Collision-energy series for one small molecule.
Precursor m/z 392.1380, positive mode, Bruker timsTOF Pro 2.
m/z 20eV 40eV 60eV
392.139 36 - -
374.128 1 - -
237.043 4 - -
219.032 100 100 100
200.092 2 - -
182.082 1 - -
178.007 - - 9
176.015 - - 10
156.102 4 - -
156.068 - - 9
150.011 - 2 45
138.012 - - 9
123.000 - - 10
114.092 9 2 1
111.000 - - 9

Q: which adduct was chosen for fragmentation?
[M+H]+
Molecular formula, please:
C19H22ClN3O4
Report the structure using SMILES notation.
Cc1nn(-c2ccc(Cl)cc2)cc1C(=O)N(CCC(=O)O)CC1CCCO1
